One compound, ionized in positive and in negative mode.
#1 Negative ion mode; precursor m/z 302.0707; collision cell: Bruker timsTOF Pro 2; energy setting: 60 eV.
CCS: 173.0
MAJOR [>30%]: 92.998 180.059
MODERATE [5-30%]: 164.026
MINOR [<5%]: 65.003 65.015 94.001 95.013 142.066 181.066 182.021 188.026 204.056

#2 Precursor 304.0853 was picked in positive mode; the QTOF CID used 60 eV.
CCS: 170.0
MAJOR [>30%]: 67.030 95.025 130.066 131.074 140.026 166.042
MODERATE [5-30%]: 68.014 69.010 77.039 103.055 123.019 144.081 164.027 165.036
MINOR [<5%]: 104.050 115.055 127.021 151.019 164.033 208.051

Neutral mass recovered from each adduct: 303.0780 from 302.0707 as [M-H]-, 303.0780 from 304.0853 as [M+H]+.
FORMULA: C15H14ClN3O2
FRAGMENTS: from the [M+H]+ precursor, 166.042 C9H9ClN+, 131.074 C9H9N+, 130.066 C9H8N+, 95.025 C4H3N2O+, 67.030 C3H3N2+
SMILES: CC1(C)CN(C(=O)c2ccc(=O)[nH]n2)c2cccc(Cl)c21
